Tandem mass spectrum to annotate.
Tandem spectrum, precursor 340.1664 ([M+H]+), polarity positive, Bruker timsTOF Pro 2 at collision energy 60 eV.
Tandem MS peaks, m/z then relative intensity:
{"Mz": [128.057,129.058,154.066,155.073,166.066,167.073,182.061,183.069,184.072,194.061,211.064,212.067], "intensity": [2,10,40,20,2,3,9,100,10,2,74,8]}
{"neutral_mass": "339.1583", "precursor_ion": "C19H22N3O3+", "fragments": "211.064 C13H9NO2+; 183.069 C12H9NO+; 182.061 C12H8NO+; 167.073 C12H9N+; 155.073 C11H9N+; 154.066 C11H8N+; 129.058 C9H7N+", "formula": "C19H21N3O3", "rdbe": "11", "groups": "amide, lactam, methoxy, aniline nitrogen, benzene ring", "smiles": "COc1ccccc1Nc1ccccc1C(=O)NC1CCC(=O)NC1"}
